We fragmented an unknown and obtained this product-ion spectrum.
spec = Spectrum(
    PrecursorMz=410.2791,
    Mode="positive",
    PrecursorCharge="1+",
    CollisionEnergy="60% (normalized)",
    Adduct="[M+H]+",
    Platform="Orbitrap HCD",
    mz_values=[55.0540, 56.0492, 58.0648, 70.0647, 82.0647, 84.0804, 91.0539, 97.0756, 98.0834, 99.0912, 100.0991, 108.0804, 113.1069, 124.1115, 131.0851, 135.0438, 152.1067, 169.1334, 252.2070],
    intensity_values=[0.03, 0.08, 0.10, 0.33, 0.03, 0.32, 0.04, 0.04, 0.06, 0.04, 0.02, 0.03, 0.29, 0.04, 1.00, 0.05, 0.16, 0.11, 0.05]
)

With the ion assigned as [M+H]+, the free molecule has mass 410.2791 - 1.0073 = 409.2718.
Note: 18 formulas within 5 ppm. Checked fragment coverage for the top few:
C20H36ClN7 -0.6 ppm, 87%
C18H32FN9O +1.1 ppm, 98%
C25H35N3O2 -2.7 ppm, 100%
C21H31N9 +3.9 ppm, 87%
Result: C25H35N3O2 (-2.7 ppm, RDBE 10). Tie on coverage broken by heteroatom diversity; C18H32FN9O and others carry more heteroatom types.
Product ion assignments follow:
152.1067 C9H14NO+, loss of C16H22N2O
131.0851 C10H11+, loss of C15H25N3O2
113.1069 C6H13N2+, loss of C19H23NO2
84.0804 C5H10N+, loss of C20H26N2O2; tetrahydropyridinium (piperidine type)
70.0647 C4H8N+, loss of C21H28N2O2
Formula C25H35N3O2 - structure CN1CCN(CC#CCOC2CCN(C(=O)C3CCCc4ccccc43)CC2)CC1.
